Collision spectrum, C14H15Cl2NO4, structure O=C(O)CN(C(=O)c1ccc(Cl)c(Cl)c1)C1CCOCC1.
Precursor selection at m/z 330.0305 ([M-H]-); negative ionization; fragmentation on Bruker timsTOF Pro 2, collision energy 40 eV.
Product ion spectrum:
strong (>30%): 144.9613 164.9988 166.0057 200.9757 201.9830
medium (5-30%): 198.9616 200.9861 250.0629
weak (<5%): 158.9785 238.0206
